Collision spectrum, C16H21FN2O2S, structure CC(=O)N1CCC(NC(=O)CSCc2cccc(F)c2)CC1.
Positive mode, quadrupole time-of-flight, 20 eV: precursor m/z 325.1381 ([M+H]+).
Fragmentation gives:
+ (0-5%): 124.076, 155.033
++ (5-30%): 84.081, 109.045, 283.128
+++ (30-100%): 126.092, 143.118, 325.138
